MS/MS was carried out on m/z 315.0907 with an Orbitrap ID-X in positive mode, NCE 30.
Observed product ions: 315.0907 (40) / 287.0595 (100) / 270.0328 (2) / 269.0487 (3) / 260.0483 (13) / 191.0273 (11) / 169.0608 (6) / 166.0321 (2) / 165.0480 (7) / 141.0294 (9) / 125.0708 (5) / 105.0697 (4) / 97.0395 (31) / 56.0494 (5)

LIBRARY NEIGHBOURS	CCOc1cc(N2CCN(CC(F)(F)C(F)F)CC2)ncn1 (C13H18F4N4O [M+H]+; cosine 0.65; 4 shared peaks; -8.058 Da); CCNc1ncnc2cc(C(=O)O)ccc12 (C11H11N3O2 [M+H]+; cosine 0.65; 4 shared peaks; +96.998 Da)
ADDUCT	[M+H]+
CANDIDATE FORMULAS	C15H14N4O2S (-1.0 ppm), C7H16ClFN8OS (-1.9 ppm), C17H15ClN2O2 (+3.9 ppm); 30 CHNOPSFCl formulas within 5 ppm
FORMULA	C15H14N4O2S
FRAGMENTS	287.0595 C13H11N4O2S+; 269.0487 C13H9N4OS+; 191.0273 C9H7N2OS+; 165.0480 C8H9N2S+; 125.0708 C6H9N2O+; 97.0395 C4H5N2O+
SMILES	CCOc1cc(C(=O)Nc2nc3c(C)cccc3s2)ncn1
NAME	6-ethoxy-N-(4-methyl-1,3-benzothiazol-2-yl)pyrimidine-4-carboxamide
